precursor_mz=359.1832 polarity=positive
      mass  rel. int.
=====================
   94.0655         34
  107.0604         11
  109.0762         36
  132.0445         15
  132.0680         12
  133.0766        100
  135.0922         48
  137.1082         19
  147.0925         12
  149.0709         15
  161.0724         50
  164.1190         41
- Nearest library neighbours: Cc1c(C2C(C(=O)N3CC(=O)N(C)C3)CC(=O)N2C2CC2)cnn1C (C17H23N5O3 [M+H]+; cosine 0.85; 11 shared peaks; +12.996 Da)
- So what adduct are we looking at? [M+H]+
- Determine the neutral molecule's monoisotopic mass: 358.1753
- Formulas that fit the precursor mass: C19H25F3O3 (+1.0 ppm), C17H22N6O3 (+1.6 ppm), C15H24F2N6S (+2.2 ppm), C14H26ClF3N4O (+3.3 ppm); 63 CHNOPSFCl formulas within 10 ppm
- Anyone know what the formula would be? C17H22N6O3
- Calculated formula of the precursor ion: C17H23N6O3+
- Enter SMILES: Cc1c(C2C(C(=O)N(C)Cc3ncon3)CC(=O)N2C2CC2)cnn1C
- MS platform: Bruker timsTOF Pro 2
- Which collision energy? 60 eV
- Collision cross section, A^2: 181.4
